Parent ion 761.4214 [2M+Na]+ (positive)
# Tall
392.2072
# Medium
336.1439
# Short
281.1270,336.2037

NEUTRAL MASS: 369.2165
FORMULA: C20H27N5O2
PRECURSOR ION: C40H54N10NaO4+
FRAGMENTS: 336.1439 C16H19N5NaO2+
SMILES: CC1CCCCN1C(=O)c1ccc(NC(=O)c2cn(C(C)(C)C)nn2)cc1
NAME: 1-tert-butyl-N-[4-(2-methylpiperidine-1-carbonyl)phenyl]-1H-1,2,3-triazole-4-carboxamide
INSTRUMENT: Bruker timsTOF Pro 2
COLLISION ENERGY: 60 eV
CCS: 224.5
